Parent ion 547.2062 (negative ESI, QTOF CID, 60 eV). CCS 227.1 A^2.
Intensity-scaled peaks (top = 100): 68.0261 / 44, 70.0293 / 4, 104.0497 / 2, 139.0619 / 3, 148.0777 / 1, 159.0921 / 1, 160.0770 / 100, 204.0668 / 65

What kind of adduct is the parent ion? [2M-H]-. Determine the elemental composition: C13H14N4O3. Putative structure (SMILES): O=C(CCn1ccnn1)NCc1cccc(C(=O)O)c1.
